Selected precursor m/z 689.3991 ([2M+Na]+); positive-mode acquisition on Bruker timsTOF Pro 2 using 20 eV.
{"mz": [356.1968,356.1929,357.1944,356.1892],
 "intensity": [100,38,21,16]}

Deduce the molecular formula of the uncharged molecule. C18H27N3O3
rdbe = 7
